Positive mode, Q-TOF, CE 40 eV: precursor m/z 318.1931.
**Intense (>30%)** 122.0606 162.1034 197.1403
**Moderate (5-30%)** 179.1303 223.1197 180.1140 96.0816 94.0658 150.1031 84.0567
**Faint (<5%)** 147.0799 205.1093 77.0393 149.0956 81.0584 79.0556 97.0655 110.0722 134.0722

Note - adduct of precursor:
[M+H]+
Give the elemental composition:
C16H23N5O2
Compound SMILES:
Cc1cc(C)c(C(=O)NCC2CC(c3nncn3C)CC2O)[nH]1
